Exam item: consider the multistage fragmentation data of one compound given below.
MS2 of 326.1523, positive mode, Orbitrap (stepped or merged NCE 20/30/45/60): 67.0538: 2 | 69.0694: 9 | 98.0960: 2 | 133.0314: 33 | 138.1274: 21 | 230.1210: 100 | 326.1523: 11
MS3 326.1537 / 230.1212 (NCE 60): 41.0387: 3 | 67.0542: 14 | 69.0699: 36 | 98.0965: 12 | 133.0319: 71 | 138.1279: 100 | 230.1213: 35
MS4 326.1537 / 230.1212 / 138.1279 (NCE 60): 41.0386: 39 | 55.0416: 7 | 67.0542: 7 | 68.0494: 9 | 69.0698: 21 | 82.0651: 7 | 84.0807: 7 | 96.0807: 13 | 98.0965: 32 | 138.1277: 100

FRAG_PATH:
C15H24N3O3S+, minus C4H4N2O gives C11H20NO2S+, minus C2H4O2S gives C9H16N+
Adduct	[M+H]+
Formula	C15H23N3O3S
Smiles	C(C1CCS(=O)(=O)C1)N1CCC(COc2ncccn2)CC1
